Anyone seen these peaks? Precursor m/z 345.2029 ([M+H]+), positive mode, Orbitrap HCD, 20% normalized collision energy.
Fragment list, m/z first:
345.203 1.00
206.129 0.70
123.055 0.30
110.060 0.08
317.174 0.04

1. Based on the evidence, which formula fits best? C17H24N6O2
2. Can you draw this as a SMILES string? CCOc1nccnc1NC1CCN(C(=O)c2ccnn2CC)CC1
3. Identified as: 3-ETHOXY-N-[1-(1-ETHYL-1H-PYRAZOLE-5-CARBONYL)PIPERIDIN-4-YL]PYRAZIN-2-AMINE
